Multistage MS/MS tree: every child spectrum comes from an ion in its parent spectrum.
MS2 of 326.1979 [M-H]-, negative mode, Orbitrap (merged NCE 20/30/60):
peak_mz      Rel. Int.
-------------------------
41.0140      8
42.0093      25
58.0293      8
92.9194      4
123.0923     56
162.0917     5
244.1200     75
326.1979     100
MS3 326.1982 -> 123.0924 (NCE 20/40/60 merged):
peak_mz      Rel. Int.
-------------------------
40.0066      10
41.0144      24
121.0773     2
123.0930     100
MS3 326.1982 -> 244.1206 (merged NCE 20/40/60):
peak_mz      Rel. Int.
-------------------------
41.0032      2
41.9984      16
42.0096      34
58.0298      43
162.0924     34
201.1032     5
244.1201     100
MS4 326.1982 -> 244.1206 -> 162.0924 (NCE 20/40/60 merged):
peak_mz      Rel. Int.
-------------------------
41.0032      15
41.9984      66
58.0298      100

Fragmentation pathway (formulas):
C18H24N5O- -(C6H10)-> C12H14N5O- -(C2H2N4)-> C10H12NO-
Q: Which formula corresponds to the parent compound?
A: C18H25N5O
Q: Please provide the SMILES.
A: O=C(CCCc1ccccc1)NCc1nnnn1C1CCCCC1
